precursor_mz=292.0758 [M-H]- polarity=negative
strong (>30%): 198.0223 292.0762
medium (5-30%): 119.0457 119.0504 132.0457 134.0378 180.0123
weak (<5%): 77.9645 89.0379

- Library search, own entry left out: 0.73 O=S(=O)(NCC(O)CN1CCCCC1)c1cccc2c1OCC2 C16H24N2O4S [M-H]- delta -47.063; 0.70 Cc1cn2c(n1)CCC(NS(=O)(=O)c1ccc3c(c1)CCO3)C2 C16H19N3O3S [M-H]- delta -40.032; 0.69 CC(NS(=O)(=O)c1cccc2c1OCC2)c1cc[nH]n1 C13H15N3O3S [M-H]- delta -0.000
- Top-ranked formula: C13H15N3O3S
- Which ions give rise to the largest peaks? 198.0223 C8H8NO3S-, 180.0123 C8H6NO2S-, 119.0504 C8H7O-, 89.0379 C7H5-, 77.9645 NO2S-
- Moieties: sulfonamide; benzene ring; pyrazole
- Translate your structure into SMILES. O=S(=O)(NCCc1cn[nH]c1)c1cccc2c1OCC2
- Instrument: Bruker timsTOF Pro 2
- Which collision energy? stepped 20/40/60 eV
- CCS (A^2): 181.8
